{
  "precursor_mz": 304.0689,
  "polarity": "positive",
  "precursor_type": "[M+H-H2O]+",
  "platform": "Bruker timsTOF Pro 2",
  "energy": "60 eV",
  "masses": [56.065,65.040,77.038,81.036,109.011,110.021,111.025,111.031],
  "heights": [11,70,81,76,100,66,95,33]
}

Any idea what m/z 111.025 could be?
C6H7S+
Neutral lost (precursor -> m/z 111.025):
C6H11NO4S
Formula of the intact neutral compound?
C12H19NO5S2
Total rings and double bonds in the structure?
4
Tentative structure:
COCC(C)(CC(=O)O)NS(=O)(=O)c1sc(C)cc1C
